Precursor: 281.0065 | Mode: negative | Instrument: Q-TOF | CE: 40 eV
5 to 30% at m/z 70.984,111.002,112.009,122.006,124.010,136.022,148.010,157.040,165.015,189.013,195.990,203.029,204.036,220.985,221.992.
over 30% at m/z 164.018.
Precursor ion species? [M-H]-. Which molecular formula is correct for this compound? C11H10N2O3S2. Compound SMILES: C(NC(=O)c1cscc1C)c1nc(C(=O)O)cs1. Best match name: 2-{[(4-methylthiophen-3-yl)formamido]methyl}-1,3-thiazole-4-carboxylic acid.
